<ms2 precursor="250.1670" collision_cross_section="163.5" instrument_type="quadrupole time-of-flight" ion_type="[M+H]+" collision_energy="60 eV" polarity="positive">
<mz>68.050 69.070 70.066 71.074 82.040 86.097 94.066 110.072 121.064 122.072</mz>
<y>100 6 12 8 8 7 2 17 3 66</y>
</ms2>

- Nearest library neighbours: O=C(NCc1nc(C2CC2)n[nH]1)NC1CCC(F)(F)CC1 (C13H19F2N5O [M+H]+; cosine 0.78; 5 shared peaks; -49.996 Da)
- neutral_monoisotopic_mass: 249.1590
- Formulas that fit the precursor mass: C12H19N5O (+3.1 ppm), C10H24N3O2P (-3.6 ppm), C11H23NO5 (+8.4 ppm); 6 CHNOPSFCl formulas within 10 ppm
- Formula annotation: C12H19N5O
- Tentative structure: CC1(C)CC1NC(=O)NCc1nc(C2CC2)n[nH]1
- What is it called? 1-[(3-cyclopropyl-1H-1,2,4-triazol-5-yl)methyl]-3-[(1S)-2,2-dimethylcyclopropyl]urea
